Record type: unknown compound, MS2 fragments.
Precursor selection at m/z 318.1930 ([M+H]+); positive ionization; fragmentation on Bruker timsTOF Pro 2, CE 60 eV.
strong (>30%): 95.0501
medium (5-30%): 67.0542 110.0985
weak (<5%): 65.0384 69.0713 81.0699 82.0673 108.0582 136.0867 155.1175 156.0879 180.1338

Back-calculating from [M+H]+, 318.1930 - 1.0073 yields a neutral mass of 317.1857 Da.
Mass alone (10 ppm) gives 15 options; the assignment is C16H23N5O2, error +1.7 ppm, RDBE 8.
Consistent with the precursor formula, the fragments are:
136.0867 C7H10N3+, loss of C9H14N2O2
95.0501 C6H7O+, loss of C10H17N5O
67.0542 C5H7+, loss of C11H17N5O2
65.0384 C5H5+, loss of C11H19N5O2
The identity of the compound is CC(NC(=O)CN1CCCC(Cn2cncn2)C1)c1ccco1, formula C16H23N5O2.
